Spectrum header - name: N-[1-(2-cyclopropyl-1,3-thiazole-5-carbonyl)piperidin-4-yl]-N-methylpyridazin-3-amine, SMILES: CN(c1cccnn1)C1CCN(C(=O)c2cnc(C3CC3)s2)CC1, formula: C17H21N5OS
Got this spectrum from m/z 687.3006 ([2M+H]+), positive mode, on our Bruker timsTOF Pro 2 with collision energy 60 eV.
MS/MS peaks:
Intense, over 30%: 152.017 [C7H6NOS+] 235.089 [C12H15N2OS+] 344.154 [C17H22N5OS+]
Moderate, 5 to 30%: 110.071 [C5H8N3+] 193.143 [C10H17N4+] 219.124 [C11H15N4O+]
Faint, up to 5%: 122.071 [C6H8N3+] 124.021 [C6H6NS+] 219.119 236.087 [C11H14N3OS+]
